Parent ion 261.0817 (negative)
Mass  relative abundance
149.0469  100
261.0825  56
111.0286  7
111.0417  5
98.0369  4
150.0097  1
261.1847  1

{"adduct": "[M-H]-", "candidate_formulas": "C12H14N4OS (+0.6 ppm), C7H9F3N8 (-4.8 ppm), C11H19ClN2OS (-6.4 ppm); 24 CHNOPSFCl formulas within 10 ppm", "formula": "C12H14N4OS", "smiles": "Cc1cc(C(=O)NCc2nccc(N)n2)sc1C", "instrument": "Bruker timsTOF Pro 2", "collision_energy": "20 eV", "ccs": "165.8"}
